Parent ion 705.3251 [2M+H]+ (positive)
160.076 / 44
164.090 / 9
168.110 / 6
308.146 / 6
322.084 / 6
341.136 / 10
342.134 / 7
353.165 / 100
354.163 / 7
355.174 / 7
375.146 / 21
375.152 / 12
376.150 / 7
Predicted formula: C21H21FN2O2
Molecular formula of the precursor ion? C42H43F2N4O4+
Structure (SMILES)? COc1ccc2[nH]cc(CC(=O)NCC3(c4ccccc4F)CC3)c2c1
Which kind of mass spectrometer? Bruker timsTOF Pro 2
Collision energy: 40 eV
CCS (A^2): 248.9
